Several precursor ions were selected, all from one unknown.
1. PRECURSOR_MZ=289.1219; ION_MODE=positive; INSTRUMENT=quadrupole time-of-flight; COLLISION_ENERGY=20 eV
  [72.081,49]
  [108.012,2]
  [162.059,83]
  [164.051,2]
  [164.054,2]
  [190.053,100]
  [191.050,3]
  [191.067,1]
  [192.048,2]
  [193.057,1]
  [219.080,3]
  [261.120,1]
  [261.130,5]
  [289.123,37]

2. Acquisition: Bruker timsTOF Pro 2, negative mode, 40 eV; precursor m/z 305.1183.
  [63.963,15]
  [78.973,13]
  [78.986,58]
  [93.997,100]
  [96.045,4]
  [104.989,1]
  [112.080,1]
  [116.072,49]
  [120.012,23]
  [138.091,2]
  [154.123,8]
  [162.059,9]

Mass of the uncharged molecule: 306.1252 from 289.1219 as [M+H-H2O]+; 306.1256 from 305.1183 as [M-H]-.
Formula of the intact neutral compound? C12H22N2O5S. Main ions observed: from the [M+H-H2O]+ precursor, 261.130 C11H21N2O3S+; 219.080 C8H15N2O3S+; 190.053 C7H12NO3S+; 162.059 C6H12NO2S+; 72.081 C4H10N+. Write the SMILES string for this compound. CC(C)N(CC(=O)O)C(=O)C1CCN(S(C)(=O)=O)CC1.
